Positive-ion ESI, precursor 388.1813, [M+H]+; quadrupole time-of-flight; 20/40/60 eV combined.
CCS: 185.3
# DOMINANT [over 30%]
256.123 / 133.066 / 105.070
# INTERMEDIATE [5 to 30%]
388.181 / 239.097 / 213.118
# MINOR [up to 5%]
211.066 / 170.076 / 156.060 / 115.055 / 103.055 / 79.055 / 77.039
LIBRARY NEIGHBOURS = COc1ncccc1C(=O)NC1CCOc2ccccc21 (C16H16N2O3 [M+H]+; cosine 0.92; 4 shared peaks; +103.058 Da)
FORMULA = C19H25N5O2S
FRAGMENTS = 256.123 C10H18N5OS+; 239.097 C10H15N4OS+; 213.118 C9H17N4S+; 133.066 C9H9O+; 105.070 C8H9+
SMILES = c1(N2CCCN(C(=O)NC3CCOc4ccccc43)CC2)nc(CC)ns1
